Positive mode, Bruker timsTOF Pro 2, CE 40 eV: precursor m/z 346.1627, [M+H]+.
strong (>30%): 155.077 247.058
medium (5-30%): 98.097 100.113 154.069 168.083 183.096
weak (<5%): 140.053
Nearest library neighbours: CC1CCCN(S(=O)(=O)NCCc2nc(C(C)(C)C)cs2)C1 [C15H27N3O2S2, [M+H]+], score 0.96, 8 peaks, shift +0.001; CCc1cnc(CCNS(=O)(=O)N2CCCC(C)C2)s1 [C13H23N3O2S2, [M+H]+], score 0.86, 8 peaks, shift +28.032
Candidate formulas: C12H28NO8P (+0.5 ppm), C20H24FNOS (-2.4 ppm), C15H27N3O2S2 (+2.8 ppm); 53 CHNOPSFCl formulas within 10 ppm
Formula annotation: C15H27N3O2S2
Structure, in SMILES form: CC(C)(C)c1csc(CCNS(=O)(=O)N2CCCCC2C)n1
